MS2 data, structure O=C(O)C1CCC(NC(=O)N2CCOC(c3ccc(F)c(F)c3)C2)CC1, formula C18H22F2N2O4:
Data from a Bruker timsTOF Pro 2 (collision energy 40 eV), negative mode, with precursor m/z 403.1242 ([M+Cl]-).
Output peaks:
[168.066,100] [C8H10NO3-]  [124.076,13] [C7H10NO-]  [367.149,8] [C18H21F2N2O4-]  [158.061,4] [C10H8NO-]  [198.073,2]  [125.062,2]
